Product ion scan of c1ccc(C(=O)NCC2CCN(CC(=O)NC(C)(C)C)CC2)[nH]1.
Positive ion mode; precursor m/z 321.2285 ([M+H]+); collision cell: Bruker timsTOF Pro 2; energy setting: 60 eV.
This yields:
+++ above 30% of base peak | 110.097 [C7H12N+] / 94.029 [C5H4NO+]
++ 5-30% | 155.119 [C8H15N2O+] / 84.081 [C5H10N+] / 82.065 [C5H8N+] / 96.081 [C6H10N+] / 95.073 [C6H9N+] / 108.081 [C7H10N+] / 153.102 [C8H13N2O+] / 127.124 [C7H15N2+] / 94.066 [C6H8N+]
+ below 5% | 79.055 [C6H7+]
Collision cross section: 189.2
